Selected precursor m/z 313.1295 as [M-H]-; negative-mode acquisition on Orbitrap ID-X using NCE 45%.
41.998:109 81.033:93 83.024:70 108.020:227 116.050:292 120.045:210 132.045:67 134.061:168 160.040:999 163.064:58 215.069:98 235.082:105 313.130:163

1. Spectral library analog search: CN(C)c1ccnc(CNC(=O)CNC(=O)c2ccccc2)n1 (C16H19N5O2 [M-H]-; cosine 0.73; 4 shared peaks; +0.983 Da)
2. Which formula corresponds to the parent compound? C16H18N4O3
3. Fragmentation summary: 160.040 C9H6NO2-, 116.050 C8H6N-, 108.020 C4H2N3O-
4. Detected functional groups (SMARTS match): amide, benzene ring, pyrazole
5. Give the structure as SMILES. O=C(CNC(=O)c1ccccc1)Nc1cnn(C2CCOC2)c1
